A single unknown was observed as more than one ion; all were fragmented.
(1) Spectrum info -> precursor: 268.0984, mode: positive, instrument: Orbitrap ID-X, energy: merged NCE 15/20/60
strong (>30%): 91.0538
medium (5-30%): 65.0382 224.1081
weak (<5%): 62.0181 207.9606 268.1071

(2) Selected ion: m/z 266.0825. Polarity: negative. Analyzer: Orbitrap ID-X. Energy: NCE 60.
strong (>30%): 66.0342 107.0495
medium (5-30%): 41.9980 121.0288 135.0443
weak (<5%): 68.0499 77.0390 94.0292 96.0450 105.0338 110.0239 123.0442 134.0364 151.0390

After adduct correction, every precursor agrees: 267.0911 from 268.0984 as [M+H]+, 267.0898 from 266.0825 as [M-H]-.
Question: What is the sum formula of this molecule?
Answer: C13H14FNO4
Question: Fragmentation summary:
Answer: from the [M+H]+ precursor, 224.1081 C12H15FNO2+, 91.0538 C7H7+, 65.0382 C5H5+
Question: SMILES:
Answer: O=C(O)C1CC(F)CN1C(=O)OCc1ccccc1
